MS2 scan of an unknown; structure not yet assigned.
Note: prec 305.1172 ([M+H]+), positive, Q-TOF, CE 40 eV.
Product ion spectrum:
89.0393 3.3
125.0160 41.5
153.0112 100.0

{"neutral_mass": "304.1091", "formula": "C15H17ClN4O", "rdbe": "9", "groups": "amide, benzene ring, piperidine, aryl chloride", "smiles": "C1CCN(C(=O)c2ccc(C)c(Cl)c2)C(c2nc[nH]n2)C1"}
